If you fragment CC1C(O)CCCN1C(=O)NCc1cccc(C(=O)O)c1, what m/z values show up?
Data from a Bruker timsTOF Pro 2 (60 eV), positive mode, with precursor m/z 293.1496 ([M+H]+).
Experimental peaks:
	70.0654 Th / 28
	77.0391 Th / 19
	79.0549 Th / 21
	81.0699 Th / 9
	82.0651 Th / 3
	83.0737 Th / 8
	89.0390 Th / 9
	91.0549 Th / 3
	96.0813 Th / 8
	98.0969 Th / 100
	107.0496 Th / 14
	135.0441 Th / 30
